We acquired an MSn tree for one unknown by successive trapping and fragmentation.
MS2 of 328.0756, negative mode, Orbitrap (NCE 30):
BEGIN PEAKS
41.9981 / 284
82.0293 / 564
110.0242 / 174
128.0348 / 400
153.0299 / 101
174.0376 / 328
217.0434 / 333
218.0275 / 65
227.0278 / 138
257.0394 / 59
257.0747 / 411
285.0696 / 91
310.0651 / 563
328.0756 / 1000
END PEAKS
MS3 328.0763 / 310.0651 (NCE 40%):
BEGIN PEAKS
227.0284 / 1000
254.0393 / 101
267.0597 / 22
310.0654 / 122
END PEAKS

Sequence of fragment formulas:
C16H14N3O3S-, minus H2O gives C16H12N3O2S-
ADDUCT: [M-H]-
FORMULA: C16H15N3O3S
SMILES: Cc1nc(-c2cccs2)ccc1C(=O)NC1CCC(=O)NC1=O
